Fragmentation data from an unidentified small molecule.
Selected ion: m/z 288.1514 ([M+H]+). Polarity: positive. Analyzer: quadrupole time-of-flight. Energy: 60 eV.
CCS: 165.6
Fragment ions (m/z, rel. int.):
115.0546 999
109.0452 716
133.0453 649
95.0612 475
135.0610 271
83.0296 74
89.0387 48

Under [M+H]+, neutral M equals 288.1514 - 1.0073 = 287.1441 Da.
Elemental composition C16H18FN3O (+2.6 ppm, RDBE 9), picked from 16 formulas within 10 ppm.
Fragment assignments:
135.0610 C9H8F+, loss of C7H11N3O
133.0453 C9H6F+, loss of C7H13N3O
115.0546 C9H7+, loss of C7H12FN3O
109.0452 C7H6F+, loss of C9H13N3O; fluorobenzyl
89.0387 C7H5+, loss of C9H14FN3O
Substructure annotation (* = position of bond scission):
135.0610 *C1(c2ccc(F)cc2)CC1
133.0453 *C1(c2ccc(F)cc2)CC1
115.0546 *c1ccc(C2(*)CC2)cc1
Which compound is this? 1-(4-fluorophenyl)-N-methyl-N-[(1-methyl-1H-imidazol-2-yl)methyl]cyclopropane-1-carboxamide, C16H18FN3O, SMILES CN(Cc1nccn1C)C(=O)C1(c2ccc(F)cc2)CC1.
